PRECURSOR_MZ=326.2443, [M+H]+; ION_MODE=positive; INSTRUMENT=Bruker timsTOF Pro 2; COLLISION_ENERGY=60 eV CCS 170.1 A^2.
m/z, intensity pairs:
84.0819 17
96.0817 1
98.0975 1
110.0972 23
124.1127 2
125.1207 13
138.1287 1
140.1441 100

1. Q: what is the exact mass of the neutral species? 325.2365
2. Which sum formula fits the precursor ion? C17H32N3O3+
3. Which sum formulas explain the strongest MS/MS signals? 140.1441 C9H18N+; 110.0972 C7H12N+; 84.0819 C5H10N+
4. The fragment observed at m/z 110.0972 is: C7H12N+
5. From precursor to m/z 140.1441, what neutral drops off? C8H14N2O3
6. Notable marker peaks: 84.0819 = tetrahydropyridinium (piperidine type)
7. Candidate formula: C17H31N3O3
8. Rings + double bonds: 4
9. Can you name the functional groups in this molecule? amide; methoxy; tertiary amine; carbamate; piperidine
10. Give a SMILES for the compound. COC(=O)N1CCCN(C(=O)C(C(C)C)N2CCCCC2)CC1
